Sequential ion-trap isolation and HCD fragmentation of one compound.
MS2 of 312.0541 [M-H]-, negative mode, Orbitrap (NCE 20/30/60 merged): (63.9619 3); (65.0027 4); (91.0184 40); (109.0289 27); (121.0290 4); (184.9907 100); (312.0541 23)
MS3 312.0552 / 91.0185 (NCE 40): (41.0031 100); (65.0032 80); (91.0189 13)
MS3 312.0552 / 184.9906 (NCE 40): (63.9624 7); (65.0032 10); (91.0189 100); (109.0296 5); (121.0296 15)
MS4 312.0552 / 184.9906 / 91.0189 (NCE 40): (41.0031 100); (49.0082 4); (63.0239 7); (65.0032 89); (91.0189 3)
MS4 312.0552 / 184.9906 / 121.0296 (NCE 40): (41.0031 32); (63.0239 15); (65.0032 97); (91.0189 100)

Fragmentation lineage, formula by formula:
C13H14NO6S-, minus C7H11NO5S gives C6H3O-
C13H14NO6S-, minus C6H9NO2 gives C7H5O4S-, minus CH2O3S gives C6H3O-
C13H14NO6S-, minus C6H9NO2 gives C7H5O4S-, minus O2S gives C7H5O2-
formula: C13H15NO6S
smiles: CC1CCC(C(=O)O)N1S(=O)(=O)c1ccc2c(c1)OCO2
